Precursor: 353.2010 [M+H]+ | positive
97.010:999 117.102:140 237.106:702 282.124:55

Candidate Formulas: C18H34Cl2O2 (+0.4 ppm), C25H24N2 (-0.6 ppm), C17H28N4O2S (+1.2 ppm); 18 CHNOPSFCl formulas within 5 ppm
Formula: C17H28N4O2S
Smiles: CC(NC(=O)NCC1CCN(Cc2cccs2)CC1)C(=O)N(C)C
Name: N,N-dimethyl-2-{[({1-[(thiophen-2-yl)methyl]piperidin-4-yl}methyl)carbamoyl]amino}propanamide
Instrument: Orbitrap ID-X
Collision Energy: NCE 30
